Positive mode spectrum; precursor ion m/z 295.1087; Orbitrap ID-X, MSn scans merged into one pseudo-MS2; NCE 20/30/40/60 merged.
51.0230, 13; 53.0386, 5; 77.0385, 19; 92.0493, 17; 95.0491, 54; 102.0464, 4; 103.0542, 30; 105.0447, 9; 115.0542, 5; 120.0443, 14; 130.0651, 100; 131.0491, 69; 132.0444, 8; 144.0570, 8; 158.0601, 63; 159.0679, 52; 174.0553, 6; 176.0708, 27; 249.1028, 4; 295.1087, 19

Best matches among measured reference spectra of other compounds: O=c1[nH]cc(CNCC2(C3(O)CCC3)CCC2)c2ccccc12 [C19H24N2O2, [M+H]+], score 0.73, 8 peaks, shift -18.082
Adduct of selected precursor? [M+H]+
Candidate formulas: C11H20Cl2N4O (0.0 ppm), C11H19ClF4O2 (+1.5 ppm), C17H14N2O3 (+3.3 ppm), C8H19N6O2PS (-4.6 ppm); 19 CHNOPSFCl formulas within 5 ppm
Molecular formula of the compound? C17H14N2O3
For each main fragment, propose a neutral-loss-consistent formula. 158.0601 C10H8NO+; 131.0491 C9H7O+; 130.0651 C9H8N+
Structure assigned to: PHCCC
Candidate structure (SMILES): O=C(Nc1ccccc1)C12CC1C(=NO)c1ccccc1O2
